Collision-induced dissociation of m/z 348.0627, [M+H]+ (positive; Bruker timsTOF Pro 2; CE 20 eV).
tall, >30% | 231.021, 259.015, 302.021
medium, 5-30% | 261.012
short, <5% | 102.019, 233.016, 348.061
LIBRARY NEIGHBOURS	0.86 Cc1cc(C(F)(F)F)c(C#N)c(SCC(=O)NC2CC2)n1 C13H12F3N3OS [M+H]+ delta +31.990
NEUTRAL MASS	347.0551
CANDIDATE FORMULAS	C13H12F3N3O3S (+0.8 ppm), C10H14ClN7O3S (-3.8 ppm), C17H10N5O2P (-5.2 ppm), C11H12ClF2N7S (+6.6 ppm), C12H20Cl2FNO3S (+8.4 ppm); 107 CHNOPSFCl formulas within 10 ppm
FORMULA	C13H12F3N3O3S
PRECURSOR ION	C13H13F3N3O3S+
SMILES	O=C(CSc1nc(C)cc(C(F)(F)F)c1C#N)NC(=O)OCC
